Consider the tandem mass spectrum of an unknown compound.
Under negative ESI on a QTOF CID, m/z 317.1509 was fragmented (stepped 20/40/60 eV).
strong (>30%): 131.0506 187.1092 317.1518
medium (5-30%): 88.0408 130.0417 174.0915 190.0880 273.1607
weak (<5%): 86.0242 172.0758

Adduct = [M-H]-
Formula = C17H22N2O4
Smiles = N1(C(=O)C2Cc3ccccc32)CCOC(CN(C)CC(=O)O)C1
